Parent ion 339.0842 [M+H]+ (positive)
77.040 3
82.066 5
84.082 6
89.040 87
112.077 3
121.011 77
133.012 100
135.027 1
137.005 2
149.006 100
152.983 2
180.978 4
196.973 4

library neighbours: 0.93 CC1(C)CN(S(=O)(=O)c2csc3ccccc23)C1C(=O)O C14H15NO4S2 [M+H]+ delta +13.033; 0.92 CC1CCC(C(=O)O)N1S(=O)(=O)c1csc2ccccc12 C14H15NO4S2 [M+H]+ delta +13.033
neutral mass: 338.0759
candidate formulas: C12H11FN6O5 (-1.7 ppm), C9H17F3N2O6S (+2.9 ppm), C15H18N2O3S2 (+3.1 ppm), C11H22Cl2F2N2OS (-8.5 ppm); 107 CHNOPSFCl formulas within 10 ppm
formula: C15H18N2O3S2
smiles: CC(=O)N1CCC(CNS(=O)(=O)c2csc3ccccc23)C1
instrument: Bruker timsTOF Pro 2
collision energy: 60 eV
ccs: 175.1
